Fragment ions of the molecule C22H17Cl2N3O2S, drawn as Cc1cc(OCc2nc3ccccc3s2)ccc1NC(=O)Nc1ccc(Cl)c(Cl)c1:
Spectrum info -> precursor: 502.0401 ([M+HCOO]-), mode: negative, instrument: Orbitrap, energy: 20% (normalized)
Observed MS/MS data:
dominant, 30-100%: 159.9725
intermediate, 5-30%: 295.0536 134.0070 456.0330 308.0114
minor, 0-5%: 121.0532
